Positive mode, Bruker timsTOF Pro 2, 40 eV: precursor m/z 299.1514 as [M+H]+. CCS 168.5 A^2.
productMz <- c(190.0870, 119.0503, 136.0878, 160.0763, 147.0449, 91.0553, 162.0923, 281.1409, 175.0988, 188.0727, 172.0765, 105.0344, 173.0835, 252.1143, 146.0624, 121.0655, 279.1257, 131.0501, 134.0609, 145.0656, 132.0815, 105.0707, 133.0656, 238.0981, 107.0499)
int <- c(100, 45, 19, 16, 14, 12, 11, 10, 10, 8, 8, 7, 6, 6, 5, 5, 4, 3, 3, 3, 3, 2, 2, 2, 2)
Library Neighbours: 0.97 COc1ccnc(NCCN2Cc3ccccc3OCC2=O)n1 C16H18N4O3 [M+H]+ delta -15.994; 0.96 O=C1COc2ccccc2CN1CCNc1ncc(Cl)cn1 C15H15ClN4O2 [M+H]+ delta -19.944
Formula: C16H18N4O2
Name: 4-{2-[(4-methylpyrimidin-2-yl)amino]ethyl}-2,3,4,5-tetrahydro-1,4-benzoxazepin-3-one
Smiles: Cc1ccnc(NCCN2Cc3ccccc3OCC2=O)n1
